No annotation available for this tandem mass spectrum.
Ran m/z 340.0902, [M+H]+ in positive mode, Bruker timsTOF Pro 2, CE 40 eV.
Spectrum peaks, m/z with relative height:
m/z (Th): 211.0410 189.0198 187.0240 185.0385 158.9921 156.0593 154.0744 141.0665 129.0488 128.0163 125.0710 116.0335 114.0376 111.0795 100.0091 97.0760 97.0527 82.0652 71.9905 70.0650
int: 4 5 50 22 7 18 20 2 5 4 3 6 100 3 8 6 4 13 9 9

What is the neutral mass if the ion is [M+H]+? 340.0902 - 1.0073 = 339.0829 Da.
My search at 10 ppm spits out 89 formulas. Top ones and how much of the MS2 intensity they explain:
C13H17N5O2S2 +1.6 ppm, 98%
C10H18FN5O3S2 -1.7 ppm, 97%
C12H19ClFN3O3S +2.8 ppm, 98%
C11H22N3O3PS2 -3.2 ppm, 96%
Result: C13H17N5O2S2 (+1.6 ppm, RDBE 8). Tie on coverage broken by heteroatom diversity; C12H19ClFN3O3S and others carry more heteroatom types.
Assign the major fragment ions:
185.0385 C7H9N2O2S+, loss of C6H9N3S
156.0593 C6H10N3S+, loss of C7H8N2O2S
129.0488 C5H9N2S+, loss of C8H9N3O2S
97.0760 C5H9N2+, loss of C8H9N3O2S2
70.0650 C4H8N+, loss of C9H10N4O2S2; pyrrolinium (proline/pyrrolidine immonium)
Rough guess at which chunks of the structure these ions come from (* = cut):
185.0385 *SCc1cc(=O)n(C)c(=O)n1C
156.0593 *c1nnc(N2CCCC2)s1
70.0650 *N1CCCC1
Annotation: Cn1c(CSc2nnc(N3CCCC3)s2)cc(=O)n(C)c1=O, C13H17N5O2S2
